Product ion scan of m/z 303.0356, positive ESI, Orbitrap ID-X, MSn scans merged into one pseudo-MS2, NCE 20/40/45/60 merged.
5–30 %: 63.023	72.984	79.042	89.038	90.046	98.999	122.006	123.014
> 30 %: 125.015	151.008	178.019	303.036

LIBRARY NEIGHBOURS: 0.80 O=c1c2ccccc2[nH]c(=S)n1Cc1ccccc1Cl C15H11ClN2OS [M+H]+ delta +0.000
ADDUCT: [M+H]+
CANDIDATE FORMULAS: C15H11ClN2OS (+0.9 ppm), C14H11N2O2PS (+1.5 ppm), C18H4F2N2O (-2.8 ppm), C9H12F2O7S (+3.8 ppm), C12H9ClF6 (-4.5 ppm); 32 CHNOPSFCl formulas within 5 ppm
FORMULA: C15H11ClN2OS
SMILES: Clc1cccc(CSc2ccc(-c3ccco3)nn2)c1
